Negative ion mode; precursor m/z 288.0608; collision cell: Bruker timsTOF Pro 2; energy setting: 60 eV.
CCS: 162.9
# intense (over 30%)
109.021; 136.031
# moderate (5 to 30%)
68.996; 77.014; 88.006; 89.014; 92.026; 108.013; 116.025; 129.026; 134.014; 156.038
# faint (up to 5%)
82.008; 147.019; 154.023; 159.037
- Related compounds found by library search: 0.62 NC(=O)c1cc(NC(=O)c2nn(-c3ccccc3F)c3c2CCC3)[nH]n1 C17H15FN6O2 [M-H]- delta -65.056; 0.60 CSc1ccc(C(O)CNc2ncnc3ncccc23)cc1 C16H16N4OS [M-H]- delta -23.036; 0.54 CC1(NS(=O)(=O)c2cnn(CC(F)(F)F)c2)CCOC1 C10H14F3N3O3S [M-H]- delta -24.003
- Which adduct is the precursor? [M-H]-
- Neutral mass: 289.0674
- Which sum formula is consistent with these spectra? C11H10F3N3O3
- Compound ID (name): 2-({[4-(trifluoromethyl)pyrimidin-2-yl]methyl}carbamoyl)cyclopropane-1-carboxylic acid
- SMILES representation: c1(CNC(=O)C2CC2C(=O)O)nccc(C(F)(F)F)n1
